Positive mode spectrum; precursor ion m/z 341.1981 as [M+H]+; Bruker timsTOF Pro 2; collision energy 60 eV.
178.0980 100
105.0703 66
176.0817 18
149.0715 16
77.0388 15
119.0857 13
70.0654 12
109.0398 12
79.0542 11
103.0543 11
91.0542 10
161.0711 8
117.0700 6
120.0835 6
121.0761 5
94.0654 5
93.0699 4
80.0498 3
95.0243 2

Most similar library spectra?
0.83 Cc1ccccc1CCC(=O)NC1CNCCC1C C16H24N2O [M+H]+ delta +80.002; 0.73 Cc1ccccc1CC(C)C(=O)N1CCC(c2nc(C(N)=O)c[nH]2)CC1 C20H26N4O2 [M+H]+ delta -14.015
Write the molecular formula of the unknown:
C19H24N4O2
Key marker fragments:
91.0542 = benzyl/tropylium; 77.0388 = phenyl
Inferred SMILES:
Cc1ccc(CCC(=O)N2CCCC(c3cc(C(N)=O)[nH]n3)C2)cc1
